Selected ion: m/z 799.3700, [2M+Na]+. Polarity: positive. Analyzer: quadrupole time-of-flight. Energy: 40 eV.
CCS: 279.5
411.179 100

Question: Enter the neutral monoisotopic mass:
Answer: 388.1899
Question: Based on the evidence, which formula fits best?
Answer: C23H24N4O2
